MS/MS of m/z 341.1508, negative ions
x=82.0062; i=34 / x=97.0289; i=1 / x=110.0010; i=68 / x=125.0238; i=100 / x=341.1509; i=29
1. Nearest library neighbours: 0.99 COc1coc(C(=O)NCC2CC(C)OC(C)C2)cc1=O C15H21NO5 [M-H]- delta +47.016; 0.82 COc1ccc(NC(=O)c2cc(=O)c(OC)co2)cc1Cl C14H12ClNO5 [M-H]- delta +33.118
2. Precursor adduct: [M-H]-
3. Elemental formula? C19H22N2O4
4. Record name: N-(1-benzyl-4-methylpyrrolidin-3-yl)-5-methoxy-4-oxo-4H-pyran-2-carboxamide
5. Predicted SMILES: COc1coc(C(=O)NC2CN(Cc3ccccc3)CC2C)cc1=O
6. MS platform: Bruker timsTOF Pro 2
7. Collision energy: 20/40/60 eV combined
8. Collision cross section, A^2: 192.2
